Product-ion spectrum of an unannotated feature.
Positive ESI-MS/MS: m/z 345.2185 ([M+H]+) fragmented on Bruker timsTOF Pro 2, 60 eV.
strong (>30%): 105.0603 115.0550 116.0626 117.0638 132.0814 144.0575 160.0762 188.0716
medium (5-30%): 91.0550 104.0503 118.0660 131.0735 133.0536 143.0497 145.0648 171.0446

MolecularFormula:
C20H28N2O3
Propose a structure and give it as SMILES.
CC(C)(C)C1CCN(C(=O)c2ccc3c(c2)CCCC(=O)N3)CCO1
Give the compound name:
7-(7-tert-butyl-1,4-oxazepane-4-carbonyl)-2,3,4,5-tetrahydro-1H-1-benzazepin-2-one
